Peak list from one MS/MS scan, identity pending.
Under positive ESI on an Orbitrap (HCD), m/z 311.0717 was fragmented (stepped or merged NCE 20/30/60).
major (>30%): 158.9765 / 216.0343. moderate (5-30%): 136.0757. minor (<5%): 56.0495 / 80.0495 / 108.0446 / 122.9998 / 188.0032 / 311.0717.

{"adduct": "[M+H]+", "neutral_mass": "310.0640", "formula": "C15H16Cl2N2O", "rdbe": "8", "smiles": "Clc1cccc(CNCCCOc2ccccn2)c1Cl"}
